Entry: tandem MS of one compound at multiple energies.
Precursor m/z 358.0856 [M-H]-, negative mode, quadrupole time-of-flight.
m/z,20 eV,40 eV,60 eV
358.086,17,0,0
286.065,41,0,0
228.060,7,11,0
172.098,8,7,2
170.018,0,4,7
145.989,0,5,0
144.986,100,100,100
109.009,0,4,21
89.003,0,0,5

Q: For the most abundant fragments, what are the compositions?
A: 286.065 C13H14ClFNO3-; 228.060 C11H12ClFNO-; 144.986 C6H3ClFO-
Q: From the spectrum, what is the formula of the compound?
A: C16H19ClFNO5
Q: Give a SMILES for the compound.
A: O=C(O)CCN(C(=O)COc1ccc(F)c(Cl)c1)C1CCOCC1
Q: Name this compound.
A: 3-[2-(3-chloro-4-fluorophenoxy)-N-(oxan-4-yl)acetamido]propanoic acid
